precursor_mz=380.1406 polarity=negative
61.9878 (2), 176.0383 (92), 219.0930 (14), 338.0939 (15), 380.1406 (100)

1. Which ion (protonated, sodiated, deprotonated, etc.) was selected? [M-H]-
2. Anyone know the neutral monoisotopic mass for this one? 381.1489
3. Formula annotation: C21H20FN3O3
4. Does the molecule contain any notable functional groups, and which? amide, ketone, benzene ring, pyrazole, aryl fluoride
5. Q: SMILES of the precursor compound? CCCOc1cn(-c2ccc(F)cc2)nc1C(=O)Nc1cccc(C(C)=O)c1
6. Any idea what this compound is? N-(3-acetylphenyl)-1-(4-fluorophenyl)-4-propoxy-1H-pyrazole-3-carboxamide
7. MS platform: Orbitrap ID-X
8. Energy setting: 20% (normalized)
